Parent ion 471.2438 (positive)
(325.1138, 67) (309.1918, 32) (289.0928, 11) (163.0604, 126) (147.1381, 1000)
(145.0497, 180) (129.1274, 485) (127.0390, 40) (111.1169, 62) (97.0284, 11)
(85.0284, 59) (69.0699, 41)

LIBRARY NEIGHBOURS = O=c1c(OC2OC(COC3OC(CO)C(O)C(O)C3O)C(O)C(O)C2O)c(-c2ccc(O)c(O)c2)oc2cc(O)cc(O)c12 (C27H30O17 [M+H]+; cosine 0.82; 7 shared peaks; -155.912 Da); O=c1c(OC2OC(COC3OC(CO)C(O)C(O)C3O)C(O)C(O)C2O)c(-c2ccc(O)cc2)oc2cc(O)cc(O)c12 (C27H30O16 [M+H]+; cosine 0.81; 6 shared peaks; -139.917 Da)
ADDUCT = [M+H]+
FORMULA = C20H38O12
FRAGMENTS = 325.1138 C12H21O10+, 163.0604 C6H11O5+, 147.1381 C8H19O2+, 145.0497 C6H9O4+, 129.1274 C8H17O+
CLASS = Lipids and lipid-like molecules > Fatty Acyls > Fatty acyl glycosides
SMILES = CC(C)CCC(O)CCOC1OC(CO)C(O)C(O)C1OC1OC(CO)C(O)C(O)C1O
INSTRUMENT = Orbitrap ID-X
COLLISION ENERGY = NCE 15
